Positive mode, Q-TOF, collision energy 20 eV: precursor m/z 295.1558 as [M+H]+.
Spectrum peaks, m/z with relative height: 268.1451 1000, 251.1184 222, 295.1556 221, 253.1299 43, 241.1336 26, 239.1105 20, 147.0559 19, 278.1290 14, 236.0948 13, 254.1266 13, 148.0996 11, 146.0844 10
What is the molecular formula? C17H18N4O. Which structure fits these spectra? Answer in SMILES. CN1CCN(C(=O)c2cncnc2C2CC2)c2ccccc21.
